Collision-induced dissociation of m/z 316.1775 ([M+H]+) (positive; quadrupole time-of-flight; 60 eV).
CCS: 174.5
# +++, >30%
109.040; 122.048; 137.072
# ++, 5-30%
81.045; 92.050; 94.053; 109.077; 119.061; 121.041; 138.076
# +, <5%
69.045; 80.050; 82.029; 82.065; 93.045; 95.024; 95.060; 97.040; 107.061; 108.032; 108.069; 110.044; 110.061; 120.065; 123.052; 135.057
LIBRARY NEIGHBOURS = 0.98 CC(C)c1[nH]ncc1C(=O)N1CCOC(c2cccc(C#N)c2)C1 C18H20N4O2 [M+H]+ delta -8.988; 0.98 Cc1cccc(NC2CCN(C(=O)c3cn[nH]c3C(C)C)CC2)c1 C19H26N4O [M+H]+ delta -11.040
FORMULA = C16H21N5O2
FRAGMENTS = 137.072 C7H9N2O+, 121.041 C6H5N2O+, 119.061 C7H7N2+, 109.077 C6H9N2+, 109.040 C5H5N2O+, 94.053 C5H6N2+, 92.050 C6H6N+, 81.045 C4H5N2+
RDBE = 9
SMILES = CC(C)c1[nH]ncc1C(=O)N1CCC(c2nc(C3CC3)no2)C1
